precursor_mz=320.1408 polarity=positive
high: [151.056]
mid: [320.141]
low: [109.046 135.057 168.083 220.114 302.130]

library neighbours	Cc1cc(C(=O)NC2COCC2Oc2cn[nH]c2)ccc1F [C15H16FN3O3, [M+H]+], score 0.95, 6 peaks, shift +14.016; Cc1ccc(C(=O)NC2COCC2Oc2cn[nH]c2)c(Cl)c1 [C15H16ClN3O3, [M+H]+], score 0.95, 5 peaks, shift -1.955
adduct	[M+H]+
formula	C16H18FN3O3
smiles	CCc1ccc(F)cc1C(=O)NC1COCC1Oc1cn[nH]c1
instrument	Bruker timsTOF Pro 2
collision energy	20 eV
ccs	171.3
